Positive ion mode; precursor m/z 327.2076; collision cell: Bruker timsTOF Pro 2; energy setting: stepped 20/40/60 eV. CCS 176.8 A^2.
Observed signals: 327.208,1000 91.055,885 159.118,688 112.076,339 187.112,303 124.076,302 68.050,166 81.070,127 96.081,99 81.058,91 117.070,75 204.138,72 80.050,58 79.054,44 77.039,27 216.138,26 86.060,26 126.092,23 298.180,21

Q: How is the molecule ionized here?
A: [M+H]+
Q: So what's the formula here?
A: C20H26N2O2
Q: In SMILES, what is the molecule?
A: CCc1onc(C)c1CNC(=O)C1CCCCC1c1ccccc1
